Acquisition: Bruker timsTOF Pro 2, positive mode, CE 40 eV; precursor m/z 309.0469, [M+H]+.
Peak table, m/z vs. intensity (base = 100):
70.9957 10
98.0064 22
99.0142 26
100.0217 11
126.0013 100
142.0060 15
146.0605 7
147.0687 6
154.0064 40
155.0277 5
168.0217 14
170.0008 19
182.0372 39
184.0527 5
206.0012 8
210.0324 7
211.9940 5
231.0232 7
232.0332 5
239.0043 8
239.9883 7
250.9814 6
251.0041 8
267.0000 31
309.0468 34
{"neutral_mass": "308.0386", "precursor_ion": "C14H14ClN2O2S+", "formula": "C14H13ClN2O2S", "groups": "amide; benzene ring; thiazole; aryl chloride", "smiles": "Cc1ncsc1C(=O)N1CC(C)Oc2c(Cl)cccc21", "name": "8-chloro-2-methyl-4-(4-methyl-1,3-thiazole-5-carbonyl)-3,4-dihydro-2H-1,4-benzoxazine"}
